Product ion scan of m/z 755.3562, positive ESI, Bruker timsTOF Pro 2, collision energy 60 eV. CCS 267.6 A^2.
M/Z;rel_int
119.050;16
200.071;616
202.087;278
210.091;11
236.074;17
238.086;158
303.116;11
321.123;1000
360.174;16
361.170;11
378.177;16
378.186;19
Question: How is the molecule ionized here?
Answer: [2M+H]+
Question: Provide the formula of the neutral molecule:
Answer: C22H23N3O3
Question: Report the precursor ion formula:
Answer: C44H47N6O6+
Question: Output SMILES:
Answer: O=C(Nc1cccc(C(=O)NC2CC2)c1)c1cccc(CN2CCCC2=O)c1
